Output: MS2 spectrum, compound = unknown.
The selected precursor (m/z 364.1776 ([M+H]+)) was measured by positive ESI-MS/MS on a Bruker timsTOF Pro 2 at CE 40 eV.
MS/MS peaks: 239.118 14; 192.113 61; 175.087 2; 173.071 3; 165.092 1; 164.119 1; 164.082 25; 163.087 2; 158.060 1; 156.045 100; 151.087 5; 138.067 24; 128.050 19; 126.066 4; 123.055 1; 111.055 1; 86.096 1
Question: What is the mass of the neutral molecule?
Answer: 363.1695
Question: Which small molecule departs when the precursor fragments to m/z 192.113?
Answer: C10H8N2O
Question: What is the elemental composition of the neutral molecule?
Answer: C20H21N5O2
Question: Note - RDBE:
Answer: 13
Question: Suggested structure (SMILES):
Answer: Cn1ccnc(N2CCCC(NC(=O)c3cccc4cnccc34)C2)c1=O
